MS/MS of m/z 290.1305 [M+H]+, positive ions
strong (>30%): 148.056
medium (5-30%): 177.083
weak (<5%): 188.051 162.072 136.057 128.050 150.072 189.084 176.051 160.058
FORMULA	C15H16FN3O2
FRAGMENTS	188.051 C11H7FNO+, 177.083 C10H10FN2+, 148.056 C9H7FN+
RDBE	9
GROUPS	amide; lactam; benzene ring; indole; aryl fluoride
SMILES	CCN1CN(C(=O)Cc2c[nH]c3cc(F)ccc23)CC1=O
INSTRUMENT	Bruker timsTOF Pro 2
COLLISION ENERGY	40 eV
CCS	171.0
